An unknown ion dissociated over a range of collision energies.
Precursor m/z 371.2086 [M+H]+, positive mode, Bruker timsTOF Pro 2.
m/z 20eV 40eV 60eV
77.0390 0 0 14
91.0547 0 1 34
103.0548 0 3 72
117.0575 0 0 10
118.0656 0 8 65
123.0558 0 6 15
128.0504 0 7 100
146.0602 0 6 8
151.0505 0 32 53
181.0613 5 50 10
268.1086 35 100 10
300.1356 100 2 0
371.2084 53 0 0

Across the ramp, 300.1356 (C16H18N3O3+) is the base peak at the low end and 128.0504 (C9H6N+) at the high end.
Question: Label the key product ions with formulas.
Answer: 300.1356 C16H18N3O3+, 268.1086 C15H14N3O2+, 181.0613 C8H9N2O3+, 151.0505 C7H7N2O2+, 128.0504 C9H6N+, 123.0558 C6H7N2O+, 118.0656 C8H8N+, 103.0548 C8H7+
Question: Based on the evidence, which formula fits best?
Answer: C20H26N4O3
Question: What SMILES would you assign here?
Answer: c1cccc(C(CNC(=O)c2ccc(=O)n(CCOC)n2)N2CCCC2)c1
